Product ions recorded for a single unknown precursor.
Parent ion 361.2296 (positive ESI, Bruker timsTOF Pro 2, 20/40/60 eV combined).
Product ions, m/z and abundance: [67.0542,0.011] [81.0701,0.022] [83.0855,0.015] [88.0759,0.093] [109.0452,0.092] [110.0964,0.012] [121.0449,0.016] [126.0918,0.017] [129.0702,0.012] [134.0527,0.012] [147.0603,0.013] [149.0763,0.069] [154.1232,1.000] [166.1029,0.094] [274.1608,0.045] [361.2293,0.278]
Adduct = [M+H]+
Formula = C21H29FN2O2
Smiles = c1(F)cccc(C2(CNC(=O)CC3(N4CCOCC4)CCCC3)CC2)c1
